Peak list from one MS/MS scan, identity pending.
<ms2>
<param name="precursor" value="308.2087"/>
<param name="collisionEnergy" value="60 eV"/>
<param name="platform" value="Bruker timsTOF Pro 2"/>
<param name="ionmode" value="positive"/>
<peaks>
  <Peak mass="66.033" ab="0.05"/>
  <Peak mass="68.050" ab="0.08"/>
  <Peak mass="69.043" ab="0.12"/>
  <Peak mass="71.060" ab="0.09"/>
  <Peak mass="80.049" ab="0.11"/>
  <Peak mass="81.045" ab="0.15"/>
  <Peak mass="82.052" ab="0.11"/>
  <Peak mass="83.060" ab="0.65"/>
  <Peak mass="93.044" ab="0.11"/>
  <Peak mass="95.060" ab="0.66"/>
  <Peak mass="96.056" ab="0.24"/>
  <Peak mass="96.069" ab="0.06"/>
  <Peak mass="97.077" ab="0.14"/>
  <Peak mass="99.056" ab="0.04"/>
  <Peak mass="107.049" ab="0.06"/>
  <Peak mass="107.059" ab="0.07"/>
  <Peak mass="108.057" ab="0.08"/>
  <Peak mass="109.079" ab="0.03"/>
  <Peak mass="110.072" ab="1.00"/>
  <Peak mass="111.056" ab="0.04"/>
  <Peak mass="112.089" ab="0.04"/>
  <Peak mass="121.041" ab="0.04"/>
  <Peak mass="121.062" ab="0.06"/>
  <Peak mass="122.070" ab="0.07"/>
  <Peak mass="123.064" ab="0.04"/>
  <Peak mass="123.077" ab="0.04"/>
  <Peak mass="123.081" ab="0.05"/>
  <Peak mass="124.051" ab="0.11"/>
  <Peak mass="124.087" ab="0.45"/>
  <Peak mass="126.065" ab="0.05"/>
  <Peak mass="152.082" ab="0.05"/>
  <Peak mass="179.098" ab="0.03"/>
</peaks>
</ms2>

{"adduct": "[M+H]+", "formula": "C15H25N5O2", "smiles": "CC(NC(=O)N1CCN(c2cnn(C)c2)C(=O)C1)C(C)(C)C", "name": "N-(3,3-dimethylbutan-2-yl)-4-(1-methyl-1H-pyrazol-4-yl)-3-oxopiperazine-1-carboxamide"}
